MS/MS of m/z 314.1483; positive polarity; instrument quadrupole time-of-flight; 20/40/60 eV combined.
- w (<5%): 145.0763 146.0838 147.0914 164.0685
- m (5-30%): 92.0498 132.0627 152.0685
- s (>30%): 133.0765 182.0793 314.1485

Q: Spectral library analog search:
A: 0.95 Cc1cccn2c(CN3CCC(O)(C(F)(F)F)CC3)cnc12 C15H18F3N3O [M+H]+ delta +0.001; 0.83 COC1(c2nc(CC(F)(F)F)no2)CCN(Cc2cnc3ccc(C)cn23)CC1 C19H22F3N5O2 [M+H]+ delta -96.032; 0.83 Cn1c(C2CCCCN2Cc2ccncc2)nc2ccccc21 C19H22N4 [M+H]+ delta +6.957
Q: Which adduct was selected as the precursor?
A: [M+H]+
Q: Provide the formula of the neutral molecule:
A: C15H18F3N3O
Q: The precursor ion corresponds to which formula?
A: C15H19F3N3O+
Q: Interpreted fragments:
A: 182.0793 C7H11F3NO+, 152.0685 C6H9F3N+, 133.0765 C8H9N2+, 132.0627 C6H8F2N+, 92.0498 C6H6N+
Q: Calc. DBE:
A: 7
Q: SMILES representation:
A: Cc1ccc2ncc(CN3CCC(O)(C(F)(F)F)CC3)n2c1
Q: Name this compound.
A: 1-({6-methylimidazo[1,2-a]pyridin-3-yl}methyl)-4-(trifluoromethyl)piperidin-4-ol
